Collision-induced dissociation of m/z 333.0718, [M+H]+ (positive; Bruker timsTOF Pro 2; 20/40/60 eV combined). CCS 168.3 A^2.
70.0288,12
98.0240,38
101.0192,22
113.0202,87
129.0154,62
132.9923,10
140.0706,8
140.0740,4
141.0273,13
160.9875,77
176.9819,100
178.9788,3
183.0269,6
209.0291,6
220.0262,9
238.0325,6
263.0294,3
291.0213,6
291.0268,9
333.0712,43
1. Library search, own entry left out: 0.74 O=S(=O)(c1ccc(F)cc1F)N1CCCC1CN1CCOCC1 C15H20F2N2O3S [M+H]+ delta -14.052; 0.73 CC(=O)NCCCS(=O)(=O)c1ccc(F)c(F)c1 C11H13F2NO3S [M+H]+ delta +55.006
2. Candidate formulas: C13H14F2N2O4S (+0.9 ppm), C9H19ClFN4O2PS (+1.9 ppm), C16H8N6O3 (-3.8 ppm); 100 CHNOPSFCl formulas within 10 ppm
3. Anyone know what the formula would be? C13H14F2N2O4S
4. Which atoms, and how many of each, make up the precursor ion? C13H15F2N2O4S+
5. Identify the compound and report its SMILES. CC(C)N1C(=O)CC(NS(=O)(=O)c2ccc(F)cc2F)C1=O
6. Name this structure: N-[2,5-dioxo-1-(propan-2-yl)pyrrolidin-3-yl]-2,4-difluorobenzene-1-sulfonamide
